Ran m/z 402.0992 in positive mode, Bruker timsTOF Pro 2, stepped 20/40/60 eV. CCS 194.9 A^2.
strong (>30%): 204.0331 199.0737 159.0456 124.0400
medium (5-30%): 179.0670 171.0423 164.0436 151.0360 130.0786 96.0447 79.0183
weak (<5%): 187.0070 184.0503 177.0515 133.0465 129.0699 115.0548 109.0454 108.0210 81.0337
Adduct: [M+H]+
Formula: C18H18F3NO4S
Smiles: CS(=O)(=O)Cc1ccc(C(=O)NC2(c3cccc(C(F)(F)F)c3)CCC2)o1
